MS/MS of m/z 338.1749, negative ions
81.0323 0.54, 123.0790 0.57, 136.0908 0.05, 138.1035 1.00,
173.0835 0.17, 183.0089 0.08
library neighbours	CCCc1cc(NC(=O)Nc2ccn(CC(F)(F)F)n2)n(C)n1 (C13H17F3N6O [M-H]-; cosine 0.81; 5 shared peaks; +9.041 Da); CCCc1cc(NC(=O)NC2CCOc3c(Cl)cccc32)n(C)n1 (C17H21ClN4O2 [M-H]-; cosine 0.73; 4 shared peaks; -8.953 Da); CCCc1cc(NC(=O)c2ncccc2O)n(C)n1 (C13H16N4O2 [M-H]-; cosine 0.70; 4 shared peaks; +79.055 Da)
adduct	[M-H]-
candidate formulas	C13H29N3O5S (-1.8 ppm), C21H25NO3 (-3.7 ppm), C17H21N7O (+4.2 ppm), C13H26FN3O6 (+4.8 ppm), C16H28F3NOS (-6.5 ppm); 31 CHNOPSFCl formulas within 10 ppm
formula	C17H21N7O
precursor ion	C17H20N7O-
fragments	173.0835 C9H9N4-, 138.1035 C7H12N3-
smiles	CCCc1cc(NC(=O)Nc2ccn(Cc3ccncc3)n2)n(C)n1
instrument	Bruker timsTOF Pro 2
collision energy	40 eV
ccs	220.1
